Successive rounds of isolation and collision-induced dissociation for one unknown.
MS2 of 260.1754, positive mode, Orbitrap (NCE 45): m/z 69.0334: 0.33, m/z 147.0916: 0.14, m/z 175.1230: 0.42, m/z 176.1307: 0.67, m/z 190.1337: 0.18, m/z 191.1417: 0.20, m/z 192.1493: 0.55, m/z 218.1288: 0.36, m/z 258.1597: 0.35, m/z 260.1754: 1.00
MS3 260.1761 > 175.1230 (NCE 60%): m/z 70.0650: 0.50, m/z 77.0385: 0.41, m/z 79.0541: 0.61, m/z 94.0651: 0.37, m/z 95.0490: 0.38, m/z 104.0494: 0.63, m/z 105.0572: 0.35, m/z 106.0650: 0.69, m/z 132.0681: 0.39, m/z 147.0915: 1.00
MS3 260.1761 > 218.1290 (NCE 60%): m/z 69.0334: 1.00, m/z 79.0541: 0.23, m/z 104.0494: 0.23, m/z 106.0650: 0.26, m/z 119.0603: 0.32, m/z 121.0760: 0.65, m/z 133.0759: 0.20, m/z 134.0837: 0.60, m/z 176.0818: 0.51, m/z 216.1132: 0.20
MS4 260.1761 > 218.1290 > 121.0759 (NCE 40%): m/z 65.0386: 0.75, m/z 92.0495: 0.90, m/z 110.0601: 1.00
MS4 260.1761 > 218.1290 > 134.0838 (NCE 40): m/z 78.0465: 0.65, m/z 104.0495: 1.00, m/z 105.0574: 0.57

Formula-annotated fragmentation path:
C15H22N3O+ -(C4H7NO)-> C11H15N2+
C15H22N3O+ -(C3H6)-> C12H16N3O+ -(C5H7NO)-> C7H9N2+
C15H22N3O+ -(C3H6)-> C12H16N3O+ -(C4H6NO)-> C8H10N2+
ADDUCT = [M+H]+
FORMULA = C15H21N3O
SMILES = Cc1cc(CNC(=O)C2CC2)cc(N2CCCC2)n1
